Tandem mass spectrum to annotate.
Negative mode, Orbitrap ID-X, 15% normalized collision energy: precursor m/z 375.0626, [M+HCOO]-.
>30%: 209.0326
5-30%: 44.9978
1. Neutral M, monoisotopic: 330.0650
2. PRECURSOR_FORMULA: C15H14F3N2O4S-
3. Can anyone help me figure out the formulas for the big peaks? 209.0326 C10H4F3N2-
4. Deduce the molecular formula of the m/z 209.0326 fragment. C10H4F3N2-
5. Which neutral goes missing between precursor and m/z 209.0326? C5H10O4S
6. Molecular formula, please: C14H13F3N2O2S
7. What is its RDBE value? 8
8. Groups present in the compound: sulfone; nitrile; benzene ring; indole; trifluoromethyl
9. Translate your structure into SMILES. c1cn(C(C)CS(C)(=O)=O)c2ccc(C#N)c(C(F)(F)F)c12
